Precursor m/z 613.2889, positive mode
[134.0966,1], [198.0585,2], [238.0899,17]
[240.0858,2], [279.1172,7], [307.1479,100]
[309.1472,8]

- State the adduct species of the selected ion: [2M+H]+
- Exact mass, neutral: 306.1402
- Molecular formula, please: C16H22N2O2S
- Exercise: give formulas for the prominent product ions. 238.0899 C12H16NO2S+
- Which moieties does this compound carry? sulfone; tertiary amine; aniline nitrogen; benzene ring; pyrrolidine
- Annotated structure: CCS(=O)(=O)c1ccc(N2CCC(N3CC=CC3)C2)cc1
- Identified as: 1-{1-[4-(ethanesulfonyl)phenyl]pyrrolidin-3-yl}-2,5-dihydro-1H-pyrrole
- Instrument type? Bruker timsTOF Pro 2
- Energy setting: 40 eV
- CCS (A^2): 242.1
